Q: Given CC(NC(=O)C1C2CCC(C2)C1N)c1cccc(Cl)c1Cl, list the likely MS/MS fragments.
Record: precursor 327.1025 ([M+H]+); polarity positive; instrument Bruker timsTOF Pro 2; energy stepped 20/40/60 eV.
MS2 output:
x = [72.0452,77.0393,93.0703,94.0656,95.0860,101.0395,102.0468,110.0970,121.0655,137.0165,138.0924,172.9930,190.0194,310.0768,327.1029]
int = [13,3,6,4,8,8,12,3,4,24,32,90,35,26,100]
